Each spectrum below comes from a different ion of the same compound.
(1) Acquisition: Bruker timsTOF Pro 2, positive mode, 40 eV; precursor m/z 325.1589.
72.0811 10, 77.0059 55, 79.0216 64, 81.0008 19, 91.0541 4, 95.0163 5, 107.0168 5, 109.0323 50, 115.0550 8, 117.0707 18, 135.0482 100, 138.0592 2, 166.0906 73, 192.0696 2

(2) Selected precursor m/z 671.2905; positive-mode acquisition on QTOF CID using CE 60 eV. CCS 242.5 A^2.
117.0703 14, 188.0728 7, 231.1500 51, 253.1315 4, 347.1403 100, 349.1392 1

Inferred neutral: 324.1516 from 325.1589 as [M+H]+; 324.1506 from 671.2905 as [2M+Na]+
1. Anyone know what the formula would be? C16H24N2O3S
2. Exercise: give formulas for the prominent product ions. from the [2M+Na]+ precursor, 347.1403 C16H24N2NaO3S+; 253.1315 C14H18N2NaO+; 117.0703 C9H9+
3. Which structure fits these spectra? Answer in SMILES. CCS(=O)(=O)CC(C)N(C)C(=O)NC1CC1c1ccccc1
